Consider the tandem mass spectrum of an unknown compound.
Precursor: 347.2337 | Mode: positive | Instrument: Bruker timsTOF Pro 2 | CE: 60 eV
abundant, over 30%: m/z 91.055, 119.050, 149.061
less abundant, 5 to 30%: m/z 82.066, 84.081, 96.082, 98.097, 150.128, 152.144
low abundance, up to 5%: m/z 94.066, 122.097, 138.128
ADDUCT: [M+H]+
NEUTRAL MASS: 346.2256
PRECURSOR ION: C20H31N2O3+
FORMULA: C20H30N2O3
SMILES: O=C(OC)c1cccc(CN2CCC(O)(CN3CCCCC3)CC2)c1
